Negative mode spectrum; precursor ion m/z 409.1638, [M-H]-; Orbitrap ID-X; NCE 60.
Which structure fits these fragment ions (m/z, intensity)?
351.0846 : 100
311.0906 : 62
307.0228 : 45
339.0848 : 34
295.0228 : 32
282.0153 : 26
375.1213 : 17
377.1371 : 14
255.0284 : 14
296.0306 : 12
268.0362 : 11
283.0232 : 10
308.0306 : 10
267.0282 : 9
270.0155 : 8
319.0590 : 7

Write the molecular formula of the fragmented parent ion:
C24H25O6-
Annotate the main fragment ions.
375.1213 C23H19O5-, 339.0848 C19H15O6-, 311.0906 C18H15O5-
Looking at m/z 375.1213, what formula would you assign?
C23H19O5-
Which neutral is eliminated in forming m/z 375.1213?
CH6O
Composition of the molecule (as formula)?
C24H26O6
How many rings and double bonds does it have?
12
Functional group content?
phenol, methoxy, benzene ring, prenyl
Which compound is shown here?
Cratoxyarborenone E
Which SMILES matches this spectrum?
COc1c(O)cc2c(=O)c3c(O)cc(O)c(CC=C(C)C)c3oc2c1CC=C(C)C
Note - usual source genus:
Cratoxylum
